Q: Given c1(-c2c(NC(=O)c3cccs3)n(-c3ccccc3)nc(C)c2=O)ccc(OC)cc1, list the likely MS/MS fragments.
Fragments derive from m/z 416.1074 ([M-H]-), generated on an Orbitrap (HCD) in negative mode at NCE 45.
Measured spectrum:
82.9954,46 "C4H3S-"
130.0291,5
132.0209,4
207.0678,100
222.0913,10
241.0191,29
256.0426,14
401.0830,14 "C22H15N3O3S-"
416.1066,8 "C23H18N3O3S-"
